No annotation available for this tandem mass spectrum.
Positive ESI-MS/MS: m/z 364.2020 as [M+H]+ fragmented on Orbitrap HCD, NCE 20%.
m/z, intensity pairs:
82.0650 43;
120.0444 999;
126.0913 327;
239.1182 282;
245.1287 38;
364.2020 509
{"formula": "C22H25N3O2", "rdbe": "12", "groups": "amide; secondary amine; benzene ring; pyrrolidine", "smiles": "O=C(CCC1CCNC1)Nc1ccc(C(=O)N2CCc3ccccc32)cc1"}
